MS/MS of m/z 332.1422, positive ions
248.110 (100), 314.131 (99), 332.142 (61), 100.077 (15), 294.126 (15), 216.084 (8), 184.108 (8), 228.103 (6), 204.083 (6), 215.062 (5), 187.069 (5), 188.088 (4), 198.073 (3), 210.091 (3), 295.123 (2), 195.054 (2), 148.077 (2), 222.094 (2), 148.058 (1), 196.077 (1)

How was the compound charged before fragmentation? [M+H]+. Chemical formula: C14H19F2N3O4. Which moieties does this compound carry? amide, alcohol, methoxy, pyrrolidine. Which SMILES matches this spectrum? COC1CC(c2nc(C)no2)N(C(=O)C(F)(F)C2(O)CCC2)C1. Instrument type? Bruker timsTOF Pro 2. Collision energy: 20 eV. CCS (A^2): 166.8.
